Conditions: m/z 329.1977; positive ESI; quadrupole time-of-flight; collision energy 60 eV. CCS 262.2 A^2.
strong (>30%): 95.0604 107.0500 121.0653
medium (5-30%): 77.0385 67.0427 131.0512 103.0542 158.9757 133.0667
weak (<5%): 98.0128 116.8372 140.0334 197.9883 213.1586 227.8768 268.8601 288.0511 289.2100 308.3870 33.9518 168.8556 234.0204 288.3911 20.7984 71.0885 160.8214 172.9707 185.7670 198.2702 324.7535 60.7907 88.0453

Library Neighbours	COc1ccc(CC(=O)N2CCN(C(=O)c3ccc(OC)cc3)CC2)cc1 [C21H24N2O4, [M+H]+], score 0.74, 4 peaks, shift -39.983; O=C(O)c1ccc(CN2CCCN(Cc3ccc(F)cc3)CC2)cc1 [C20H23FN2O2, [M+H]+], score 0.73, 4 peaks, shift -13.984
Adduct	[M+H]+
Formula	C18H24N4O2
Diagnostic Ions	77.0385 = phenyl
Smiles	CCOc1ccc(C2CC2NC(=O)N(C)Cc2cnn(C)c2)cc1
